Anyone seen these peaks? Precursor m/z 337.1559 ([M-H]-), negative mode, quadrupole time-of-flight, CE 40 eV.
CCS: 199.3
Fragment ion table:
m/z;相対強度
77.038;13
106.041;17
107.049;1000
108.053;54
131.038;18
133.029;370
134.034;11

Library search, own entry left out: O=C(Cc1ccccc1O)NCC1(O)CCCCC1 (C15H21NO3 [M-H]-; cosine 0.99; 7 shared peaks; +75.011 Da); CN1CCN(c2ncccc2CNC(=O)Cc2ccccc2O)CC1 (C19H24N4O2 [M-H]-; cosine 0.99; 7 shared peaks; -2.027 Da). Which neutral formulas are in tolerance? C20H22N2O3 (+0.4 ppm), C13H22N8OS (-1.6 ppm), C17H23FN2O4 (-3.0 ppm); 45 CHNOPSFCl formulas within 10 ppm. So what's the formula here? C20H22N2O3. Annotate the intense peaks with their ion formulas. 133.029 C8H5O2-; 107.049 C7H7O-. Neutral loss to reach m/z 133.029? C12H16N2O. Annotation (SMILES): Oc1ccccc1CC(=O)NCC1CC(=O)N(Cc2ccccc2)C1. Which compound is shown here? N-[(1-benzyl-5-oxopyrrolidin-3-yl)methyl]-2-(2-hydroxyphenyl)acetamide.
